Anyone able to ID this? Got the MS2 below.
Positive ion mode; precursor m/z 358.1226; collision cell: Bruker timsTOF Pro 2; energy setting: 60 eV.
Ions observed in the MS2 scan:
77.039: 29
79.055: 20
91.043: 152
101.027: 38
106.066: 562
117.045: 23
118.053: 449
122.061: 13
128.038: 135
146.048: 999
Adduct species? [M+H]+
Formula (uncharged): C18H19N3O3S
Predicted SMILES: CCCCc1ccc(NS(=O)(=O)c2ccc3[nH]c(=O)cnc3c2)cc1
